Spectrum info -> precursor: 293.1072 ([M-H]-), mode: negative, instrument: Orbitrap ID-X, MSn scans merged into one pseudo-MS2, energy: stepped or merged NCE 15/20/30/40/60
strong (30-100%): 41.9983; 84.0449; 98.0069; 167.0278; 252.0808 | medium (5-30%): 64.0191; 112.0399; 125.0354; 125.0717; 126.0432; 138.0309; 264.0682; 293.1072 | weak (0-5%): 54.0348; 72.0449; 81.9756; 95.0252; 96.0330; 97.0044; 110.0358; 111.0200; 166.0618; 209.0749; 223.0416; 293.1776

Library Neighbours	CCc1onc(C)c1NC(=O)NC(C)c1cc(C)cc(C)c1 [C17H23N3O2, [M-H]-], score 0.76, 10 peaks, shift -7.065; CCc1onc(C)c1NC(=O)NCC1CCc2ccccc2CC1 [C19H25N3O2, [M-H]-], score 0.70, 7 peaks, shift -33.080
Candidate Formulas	C12H20ClFN2O3 (-0.6 ppm), C8H19ClN8S (+1.0 ppm), C13H18N4O2S (-1.9 ppm), C13H24ClO3P (-2.3 ppm); 15 CHNOPSFCl formulas within 5 ppm
Formula	C13H18N4O2S
Fragments	264.0682 C11H12N4O2S-, 167.0278 C7H7N2OS-, 125.0717 C6H9N2O-, 125.0354 C5H5N2O2-, 98.0069 C4H4NS-, 84.0449 C4H6NO-, 64.0191 C4H2N-, 41.9983 CNO-
Diagnostic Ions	41.9983 = cyanate
Smiles	CCc1onc(C)c1NC(=O)NC(C)c1ncc(C)s1
